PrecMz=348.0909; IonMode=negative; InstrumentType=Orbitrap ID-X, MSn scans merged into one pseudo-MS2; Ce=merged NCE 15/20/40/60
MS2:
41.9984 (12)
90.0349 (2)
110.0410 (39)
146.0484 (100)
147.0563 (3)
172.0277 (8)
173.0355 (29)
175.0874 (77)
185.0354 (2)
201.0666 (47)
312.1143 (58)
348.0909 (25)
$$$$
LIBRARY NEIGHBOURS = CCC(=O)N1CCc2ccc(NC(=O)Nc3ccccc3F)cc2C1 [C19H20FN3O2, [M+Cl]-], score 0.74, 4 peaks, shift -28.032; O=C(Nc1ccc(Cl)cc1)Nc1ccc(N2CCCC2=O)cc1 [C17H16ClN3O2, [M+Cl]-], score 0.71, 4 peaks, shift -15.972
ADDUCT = [M+Cl]-
NEUTRAL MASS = 313.1227
FORMULA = C17H16FN3O2
FRAGMENTS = 312.1143 C17H15FN3O2-; 201.0666 C11H9N2O2-; 175.0874 C10H11N2O-; 173.0355 C9H5N2O2-; 110.0410 C6H5FN-
NEUTRAL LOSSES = ClH (hydrogen chloride) to 312.1143
GROUPS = lactam; urea; benzene ring; aryl fluoride
SMILES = CCN1C(=O)Cc2cc(NC(=O)Nc3ccc(F)cc3)ccc21
